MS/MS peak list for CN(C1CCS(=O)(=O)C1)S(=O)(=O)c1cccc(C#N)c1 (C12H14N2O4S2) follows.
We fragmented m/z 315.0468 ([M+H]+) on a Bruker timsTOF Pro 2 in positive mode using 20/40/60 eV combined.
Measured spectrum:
70.067 66 C4H8N+
74.015 68 C6H2+
75.023 75 C6H3+
76.018 89
83.072 104 C5H9N+
102.034 999 C7H4N+
114.036 206 C5H8NS+
119.016 308 C4H7O2S+
119.021 109
130.039 160
130.043 106
132.048 135 C5H10NOS+
165.995 67 C7H4NO2S+
165.999 149 C4H8NO2S2+
197.036 302 C8H9N2O2S+
197.041 426
Collision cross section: 166.6
